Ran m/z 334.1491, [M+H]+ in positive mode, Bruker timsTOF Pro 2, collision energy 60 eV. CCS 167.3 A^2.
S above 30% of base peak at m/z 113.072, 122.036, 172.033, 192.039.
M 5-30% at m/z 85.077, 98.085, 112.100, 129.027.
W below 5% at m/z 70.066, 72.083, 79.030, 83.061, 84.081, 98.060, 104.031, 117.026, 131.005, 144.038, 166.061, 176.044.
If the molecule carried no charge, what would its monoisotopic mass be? 333.1413
Which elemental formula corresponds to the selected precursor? C13H19F3N5O2+
MS2 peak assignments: 192.039 C6H5F3N3O+; 176.044 C6H5F3N3+; 113.072 C5H9N2O+; 112.100 C6H12N2+; 98.085 C5H10N2+; 98.060 C5H8NO+; 85.077 C4H9N2+; 84.081 C5H10N+
Formula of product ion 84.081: C5H10N+
Product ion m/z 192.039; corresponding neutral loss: C7H14N2O
Which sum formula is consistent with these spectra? C13H18F3N5O2
Hydrogen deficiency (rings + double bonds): 6
Functional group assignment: amide, tertiary amine, pyrazole, trifluoromethyl
Give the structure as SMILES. CN1CCCN(C(=O)C(=O)Nc2ccn(CC(F)(F)F)n2)CC1
